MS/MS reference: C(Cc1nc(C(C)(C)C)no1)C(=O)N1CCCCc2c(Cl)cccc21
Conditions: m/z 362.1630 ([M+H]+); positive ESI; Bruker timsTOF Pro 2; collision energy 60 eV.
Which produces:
strong (>30%): 166.006 [C8H5ClNO+]
medium (5-30%): 117.058 [C8H7N+] 130.067 [C9H8N+] 131.073 [C9H9N+] 140.027 [C7H7ClN+] 152.027 [C8H7ClN+] 166.043 [C9H9ClN+] 180.022 [C9H7ClNO+] 180.058 [C10H11ClN+]
weak (<5%): 201.115 236.084 [C13H15ClNO+]
